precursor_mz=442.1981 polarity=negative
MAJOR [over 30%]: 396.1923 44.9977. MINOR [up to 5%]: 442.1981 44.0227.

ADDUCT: [M+HCOO]-
FORMULA: C22H27N3O4
NAME: N-[(2H-1,3-BENZODIOXOL-5-YL)METHYL]-2-[1-(3,5-DIMETHYL-1H-PYRROLE-2-CARBONYL)PIPERIDIN-4-YL]ACETAMIDE
SMILES: Cc1cc(C)c(C(=O)N2CCC(CC(=O)NCc3ccc4c(c3)OCO4)CC2)[nH]1
INSTRUMENT: Orbitrap ID-X
COLLISION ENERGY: NCE 15%
